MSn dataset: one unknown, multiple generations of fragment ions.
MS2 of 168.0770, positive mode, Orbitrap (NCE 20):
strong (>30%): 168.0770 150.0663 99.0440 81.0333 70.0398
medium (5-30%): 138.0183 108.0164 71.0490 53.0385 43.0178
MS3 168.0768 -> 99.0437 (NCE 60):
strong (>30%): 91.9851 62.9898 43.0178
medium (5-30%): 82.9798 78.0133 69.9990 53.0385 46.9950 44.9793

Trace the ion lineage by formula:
C7H10N3O2+ -(C2H3N3)-> C5H7O2+
PRECURSOR_TYPE: [M+H]+. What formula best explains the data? C7H9N3O2. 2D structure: O=C(O)C1CC(n2ccnn2)C1.
